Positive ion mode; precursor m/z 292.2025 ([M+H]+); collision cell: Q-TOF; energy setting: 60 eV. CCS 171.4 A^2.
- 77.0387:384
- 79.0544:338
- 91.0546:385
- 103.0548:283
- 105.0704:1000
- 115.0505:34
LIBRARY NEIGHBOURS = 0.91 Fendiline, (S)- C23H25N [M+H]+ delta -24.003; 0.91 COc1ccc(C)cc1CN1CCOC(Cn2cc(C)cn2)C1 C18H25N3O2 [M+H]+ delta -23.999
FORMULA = C16H25N3O2
SMILES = CCC(NCC(=O)NC(=O)NC)C(C)(C)c1ccccc1
